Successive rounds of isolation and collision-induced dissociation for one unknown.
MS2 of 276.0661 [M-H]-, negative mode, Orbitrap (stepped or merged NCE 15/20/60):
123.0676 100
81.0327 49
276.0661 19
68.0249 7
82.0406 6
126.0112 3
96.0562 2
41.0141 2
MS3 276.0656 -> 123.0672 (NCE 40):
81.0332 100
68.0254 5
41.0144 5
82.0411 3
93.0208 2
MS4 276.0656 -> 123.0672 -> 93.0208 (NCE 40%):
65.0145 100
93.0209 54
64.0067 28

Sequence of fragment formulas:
C12H11ClN5O- -(C7H4ClNO)-> C5H7N4- -(C2H6)-> C3HN4-
Give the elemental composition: C12H12ClN5O
Resolved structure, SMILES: O=C(Nc1ccccc1Cl)N1CCn2cnnc2C1
